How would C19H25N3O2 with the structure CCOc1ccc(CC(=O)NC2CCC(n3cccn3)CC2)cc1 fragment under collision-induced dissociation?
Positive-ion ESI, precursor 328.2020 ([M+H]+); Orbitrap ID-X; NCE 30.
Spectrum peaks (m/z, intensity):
(69.045,18) = C3H5N2+, (81.070,12) = C6H9+, (98.096,22) = C6H12N+, (107.049,4) = C7H7O+, (135.080,40) = C9H11O+, (149.107,67) = C9H13N2+, (166.134,100) = C9H16N3+, (180.102,26) = C10H14NO2+, (260.164,69) = C16H22NO2+, (328.202,59) = C19H26N3O2+
